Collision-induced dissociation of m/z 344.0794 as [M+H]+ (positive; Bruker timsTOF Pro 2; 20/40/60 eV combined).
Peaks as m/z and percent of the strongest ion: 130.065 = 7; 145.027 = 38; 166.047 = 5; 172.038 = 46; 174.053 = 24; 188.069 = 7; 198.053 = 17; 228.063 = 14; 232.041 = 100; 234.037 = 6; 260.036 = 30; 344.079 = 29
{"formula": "C13H12F3N5OS", "smiles": "Cn1nnnc1SC1CCN(c2ccc(C(F)(F)F)cc2)C1=O"}
